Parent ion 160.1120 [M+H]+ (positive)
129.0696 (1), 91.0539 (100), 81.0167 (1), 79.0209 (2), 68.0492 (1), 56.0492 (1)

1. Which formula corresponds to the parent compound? C11H13N
2. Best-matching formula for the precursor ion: C11H14N+
3. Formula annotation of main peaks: 91.0539 C7H7+
4. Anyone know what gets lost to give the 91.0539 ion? C4H7N
5. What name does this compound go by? pargyline
6. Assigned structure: C#CCN(C)Cc1ccccc1
7. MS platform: Orbitrap ID-X
8. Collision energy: NCE 30
